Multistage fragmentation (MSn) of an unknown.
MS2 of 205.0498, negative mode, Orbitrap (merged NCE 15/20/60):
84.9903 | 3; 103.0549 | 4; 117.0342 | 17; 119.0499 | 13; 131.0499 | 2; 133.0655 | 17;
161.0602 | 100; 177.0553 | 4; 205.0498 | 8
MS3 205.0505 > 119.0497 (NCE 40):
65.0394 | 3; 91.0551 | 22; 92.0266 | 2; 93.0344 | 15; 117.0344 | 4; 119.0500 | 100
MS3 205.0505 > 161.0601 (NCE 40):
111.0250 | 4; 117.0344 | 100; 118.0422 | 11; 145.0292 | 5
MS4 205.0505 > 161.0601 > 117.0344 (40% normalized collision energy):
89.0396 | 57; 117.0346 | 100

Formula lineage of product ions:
C11H9O4- -(C3H2O3)-> C8H7O-
C11H9O4- -(CO2)-> C10H9O2- -(C2H4O)-> C8H5O-
Q: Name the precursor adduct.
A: [M-H]-
Q: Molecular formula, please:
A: C11H10O4
Q: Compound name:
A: 7-methoxy-3-methyl-1-benzofuran-2-carboxylic acid
Q: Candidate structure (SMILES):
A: c1(OC)cccc2c(C)c(C(=O)O)oc12
